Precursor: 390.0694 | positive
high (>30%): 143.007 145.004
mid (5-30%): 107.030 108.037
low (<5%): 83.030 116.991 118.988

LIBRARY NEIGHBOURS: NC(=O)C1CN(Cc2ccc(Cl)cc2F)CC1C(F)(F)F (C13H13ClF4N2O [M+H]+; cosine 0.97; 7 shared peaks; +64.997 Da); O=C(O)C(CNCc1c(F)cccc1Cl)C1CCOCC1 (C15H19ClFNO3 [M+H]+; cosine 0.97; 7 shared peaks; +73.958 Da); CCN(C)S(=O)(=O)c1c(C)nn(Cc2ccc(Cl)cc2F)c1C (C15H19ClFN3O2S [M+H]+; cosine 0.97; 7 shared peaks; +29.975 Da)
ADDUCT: [M+H]+
CANDIDATE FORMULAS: C17H21Cl2NO3S (+0.5 ppm), C15H17ClFN3O4S (+2.3 ppm), C15H10F2N7O2P (+5.0 ppm), C11H13FN7O6P (-7.1 ppm); 186 CHNOPSFCl formulas within 10 ppm
FORMULA: C15H17ClFN3O4S
FRAGMENTS: 108.037 C7H5F+, 107.030 C7H4F+
RDBE: 8
SMILES: Cc1noc(C2CCC(CNS(=O)(=O)Cc3ccc(F)c(Cl)c3)O2)n1
NAME: 1-(3-chloro-4-fluorophenyl)-N-{[(2R,5S)-5-(3-methyl-1,2,4-oxadiazol-5-yl)oxolan-2-yl]methyl}methanesulfonamide
INSTRUMENT: Bruker timsTOF Pro 2
COLLISION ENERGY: 60 eV
CCS: 181.2
